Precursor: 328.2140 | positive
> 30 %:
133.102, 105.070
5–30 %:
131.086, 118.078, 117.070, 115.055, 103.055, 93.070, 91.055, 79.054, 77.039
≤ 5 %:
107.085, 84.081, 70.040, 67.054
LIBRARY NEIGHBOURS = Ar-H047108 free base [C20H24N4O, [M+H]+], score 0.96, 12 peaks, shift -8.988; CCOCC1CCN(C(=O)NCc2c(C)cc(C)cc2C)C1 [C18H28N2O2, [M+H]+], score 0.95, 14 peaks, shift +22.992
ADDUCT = [M+H]+
FORMULA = C18H25N5O
DIAGNOSTIC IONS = 91.055 = benzyl/tropylium; 84.081 = tetrahydropyridinium (piperidine type); 77.039 = phenyl
SMILES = Cc1cc(C)c(CNC(=O)N2CCC(n3cncn3)CC2)c(C)c1
INSTRUMENT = Bruker timsTOF Pro 2
COLLISION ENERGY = 60 eV
CCS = 168.7
